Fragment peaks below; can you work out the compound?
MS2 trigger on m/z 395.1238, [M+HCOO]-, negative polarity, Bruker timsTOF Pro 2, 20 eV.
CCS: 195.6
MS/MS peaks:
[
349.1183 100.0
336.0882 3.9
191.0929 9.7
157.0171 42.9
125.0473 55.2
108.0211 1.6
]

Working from [M+HCOO]-: M = 395.1238 - 44.9982 = 350.1256 Da.
Mass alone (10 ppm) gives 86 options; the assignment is C15H19ClN6O2, error -0.6 ppm, RDBE 9.
Major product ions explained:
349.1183 C15H18ClN6O2-, loss of formic acid from the adduct (CH2O2)
191.0929 C9H11N4O-, loss of C7H9ClN2O3
157.0171 C6H6ClN2O-, loss of C10H14N4O3
125.0473 C4H5N4O-, loss of C12H15ClN2O3
In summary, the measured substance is Cn1cc(Cl)cc1C(=O)N1CCC(n2cnc(C(N)=O)c2N)CC1, of composition C15H19ClN6O2.
